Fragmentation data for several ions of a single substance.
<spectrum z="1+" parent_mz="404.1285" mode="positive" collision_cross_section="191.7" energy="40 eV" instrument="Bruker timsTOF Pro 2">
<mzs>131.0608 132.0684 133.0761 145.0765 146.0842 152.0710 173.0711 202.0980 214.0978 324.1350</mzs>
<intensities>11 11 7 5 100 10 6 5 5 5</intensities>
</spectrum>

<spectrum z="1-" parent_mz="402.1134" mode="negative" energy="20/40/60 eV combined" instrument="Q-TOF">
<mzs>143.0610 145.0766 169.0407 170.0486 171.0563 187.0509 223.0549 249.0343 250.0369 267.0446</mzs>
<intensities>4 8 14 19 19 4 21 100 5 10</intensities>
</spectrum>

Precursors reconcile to 403.1212 from 404.1285 as [M+H]+, 403.1207 from 402.1134 as [M-H]-.
Question: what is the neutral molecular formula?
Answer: C19H21N3O5S
Question: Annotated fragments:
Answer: from the [M+H]+ precursor, 152.0710 C8H10NO2+, 146.0842 C9H10N2+, 133.0761 C8H9N2+, 132.0684 C8H8N2+, 131.0608 C8H7N2+
Question: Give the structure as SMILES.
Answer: CS(=O)(=O)Cc1nc2ccccc2n1CC(=O)N1CCOCC1c1ccco1
